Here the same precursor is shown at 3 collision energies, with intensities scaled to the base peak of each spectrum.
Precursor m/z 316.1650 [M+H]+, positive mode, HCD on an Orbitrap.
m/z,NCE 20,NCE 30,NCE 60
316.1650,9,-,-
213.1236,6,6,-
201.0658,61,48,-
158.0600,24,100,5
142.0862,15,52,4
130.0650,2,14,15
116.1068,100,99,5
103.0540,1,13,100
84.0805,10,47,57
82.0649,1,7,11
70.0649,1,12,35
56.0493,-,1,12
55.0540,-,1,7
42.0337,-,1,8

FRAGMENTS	201.0658 C11H9N2O2+; 158.0600 C10H8NO+; 142.0862 C7H12NO2+; 130.0650 C9H8N+; 116.1068 C6H14NO+; 84.0805 C5H10N+; 82.0649 C5H8N+; 70.0649 C4H8N+
FORMULA	C17H21N3O3
SMILES	COC1CCCN(C(=O)NCc2coc(-c3ccccc3)n2)C1
